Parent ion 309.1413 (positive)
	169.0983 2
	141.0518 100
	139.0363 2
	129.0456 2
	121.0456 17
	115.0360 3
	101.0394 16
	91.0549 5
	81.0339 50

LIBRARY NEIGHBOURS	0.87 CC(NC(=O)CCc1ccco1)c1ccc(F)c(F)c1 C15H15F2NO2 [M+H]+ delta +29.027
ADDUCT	[M+H]+
NEUTRAL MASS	308.1336
FORMULA	C16H18F2N2O2
FRAGMENTS	141.0518 C8H7F2+; 115.0360 C6H5F2+; 81.0339 C5H5O+
SMILES	CC(c1ccc(F)c(F)c1)N(C)CC(=O)NCc1ccco1
INSTRUMENT	Bruker timsTOF Pro 2
COLLISION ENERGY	40 eV
CCS	170.7
